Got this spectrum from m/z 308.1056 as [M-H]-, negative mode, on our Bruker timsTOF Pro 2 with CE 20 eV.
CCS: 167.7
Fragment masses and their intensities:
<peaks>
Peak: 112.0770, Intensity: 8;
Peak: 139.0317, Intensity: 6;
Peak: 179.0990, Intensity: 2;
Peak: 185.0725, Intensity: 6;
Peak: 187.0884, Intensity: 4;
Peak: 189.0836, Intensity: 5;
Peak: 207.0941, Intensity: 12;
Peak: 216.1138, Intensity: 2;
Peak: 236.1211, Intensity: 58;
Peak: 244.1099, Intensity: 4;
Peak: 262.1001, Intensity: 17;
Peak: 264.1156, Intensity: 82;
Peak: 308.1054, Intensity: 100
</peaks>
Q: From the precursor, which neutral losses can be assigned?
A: CO2 (carbon dioxide) to 264.1156, CH2O2 (formic acid (or H2O + CO)) to 262.1001
Q: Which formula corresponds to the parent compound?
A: C14H16FN3O4
Q: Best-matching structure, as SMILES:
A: CNC(=O)C1CCC(C(=O)O)N(C(=O)c2ccc(F)cn2)C1
